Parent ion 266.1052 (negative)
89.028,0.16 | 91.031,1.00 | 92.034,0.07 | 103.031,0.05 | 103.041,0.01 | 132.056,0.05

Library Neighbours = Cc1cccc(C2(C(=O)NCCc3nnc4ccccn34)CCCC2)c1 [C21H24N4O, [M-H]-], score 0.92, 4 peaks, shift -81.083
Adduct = [M-H]-
Candidate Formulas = C14H13N5O (+1.7 ppm), C10H18FNO6 (+2.5 ppm), C8H15F2N5O3 (-6.8 ppm), C9H19FN3O3P (-8.7 ppm); 16 CHNOPSFCl formulas within 10 ppm
Formula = C14H13N5O
Smiles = Cc1ccnc(NC(=O)c2ccc3nnc(C)n3c2)c1
Name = 3-methyl-N-(4-methylpyridin-2-yl)-[1,2,4]triazolo[4,3-a]pyridine-6-carboxamide
Instrument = Bruker timsTOF Pro 2
Collision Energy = 60 eV
Ccs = 167.8
